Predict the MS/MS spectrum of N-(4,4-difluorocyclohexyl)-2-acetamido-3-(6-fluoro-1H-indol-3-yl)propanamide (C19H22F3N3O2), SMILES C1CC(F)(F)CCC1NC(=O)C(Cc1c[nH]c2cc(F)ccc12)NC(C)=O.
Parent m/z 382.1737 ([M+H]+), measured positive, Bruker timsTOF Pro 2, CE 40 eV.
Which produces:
large (over 30%) | 177.0830 [C7H11F2N2O+]
medium (5 to 30%) | 148.0565 [C6H8F2NO+], 150.0723 [C6H10F2NO+], 187.0675 [C8H9F2N2O+], 188.0514 [C8H8F2NO2+], 205.0778 [C8H11F2N2O2+], 219.0936 [C9H13F2N2O2+]
small (up to 5%) | 99.0616 [C6H8F+], 136.0944 [C6H12F2N+], 160.0567 [C7H8F2NO+], 162.0722 [C7H10F2NO+], 201.0833 [C9H11F2N2O+]
